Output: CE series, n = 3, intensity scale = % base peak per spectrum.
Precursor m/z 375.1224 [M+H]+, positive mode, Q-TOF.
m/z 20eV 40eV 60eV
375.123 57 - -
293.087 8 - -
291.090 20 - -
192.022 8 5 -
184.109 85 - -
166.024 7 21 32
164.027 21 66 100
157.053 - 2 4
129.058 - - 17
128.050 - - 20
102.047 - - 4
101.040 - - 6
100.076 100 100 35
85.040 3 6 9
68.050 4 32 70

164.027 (C9H7ClN+) becomes the base peak at high energy, while 100.076 (C5H10NO+) holds that role at low energy.
1. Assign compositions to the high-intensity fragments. 291.090 C15H16ClN2O2+; 184.109 C8H14N3O2+; 164.027 C9H7ClN+; 129.058 C9H7N+; 128.050 C9H6N+; 100.076 C5H10NO+; 68.050 C4H6N+
2. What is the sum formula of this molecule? C18H19ClN4O3
3. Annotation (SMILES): COC1CC(c2nnc(C)o2)N(C(=O)Cc2c[nH]c3ccc(Cl)cc23)C1
